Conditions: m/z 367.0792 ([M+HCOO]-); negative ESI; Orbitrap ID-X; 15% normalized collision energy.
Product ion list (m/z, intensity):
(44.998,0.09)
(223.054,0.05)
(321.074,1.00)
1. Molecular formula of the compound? C15H18N2O2S2
2. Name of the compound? N-{2-hydroxy-2-[(thiophen-3-yl)methyl]propyl}-2-(methylsulfanyl)pyridine-3-carboxamide
3. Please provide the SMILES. CSc1ncccc1C(=O)NCC(C)(O)Cc1ccsc1
